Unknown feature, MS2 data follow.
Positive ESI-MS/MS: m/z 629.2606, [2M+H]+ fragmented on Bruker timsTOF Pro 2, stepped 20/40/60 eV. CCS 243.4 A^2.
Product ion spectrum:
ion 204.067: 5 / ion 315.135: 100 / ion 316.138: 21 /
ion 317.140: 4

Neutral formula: C17H18N2O4
Best-matching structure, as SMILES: OC(=O)C1CCCCN1C(=O)Cn1ccc(=O)c2ccccc21
